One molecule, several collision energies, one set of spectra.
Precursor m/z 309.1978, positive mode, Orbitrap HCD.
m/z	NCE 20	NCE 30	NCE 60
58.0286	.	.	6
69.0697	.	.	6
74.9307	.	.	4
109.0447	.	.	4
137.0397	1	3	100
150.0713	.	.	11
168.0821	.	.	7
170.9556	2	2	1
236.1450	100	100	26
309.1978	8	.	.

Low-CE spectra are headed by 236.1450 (C14H19FNO+); high-CE spectra are headed by 137.0397 (C8H6FO+).
- What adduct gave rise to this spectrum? [M+H]+
- Best-fit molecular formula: C17H25FN2O2
- What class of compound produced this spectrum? Benzene and substituted derivatives / Toluenes
- What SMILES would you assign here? Cc1cc(C(=O)N(C)C(CN2CC(O)C2)C(C)C)ccc1F
- What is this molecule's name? CCR2 antagonist 3
